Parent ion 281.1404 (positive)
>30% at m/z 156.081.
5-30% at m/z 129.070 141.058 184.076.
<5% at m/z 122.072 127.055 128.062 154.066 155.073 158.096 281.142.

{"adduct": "[M+H]+", "neutral_mass": "280.1324", "formula": "C16H16N4O", "precursor_ion": "C16H17N4O+", "rdbe": "11", "name": "2,7-dimethyl-N-(1-methyl-1H-pyrazol-4-yl)quinoline-3-carboxamide", "smiles": "Cc1ccc2cc(C(=O)Nc3cnn(C)c3)c(C)nc2c1", "instrument": "Bruker timsTOF Pro 2", "collision_energy": "40 eV", "ccs": "170.7"}
